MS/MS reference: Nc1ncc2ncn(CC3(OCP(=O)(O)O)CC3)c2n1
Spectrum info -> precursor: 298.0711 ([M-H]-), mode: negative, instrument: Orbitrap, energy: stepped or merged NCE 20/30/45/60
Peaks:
62.964 24; 78.959 7; 80.025 3; 80.974 3; 92.974 2; 107.036 11; 110.985 9; 134.047 95; 163.016 43; 298.070 100
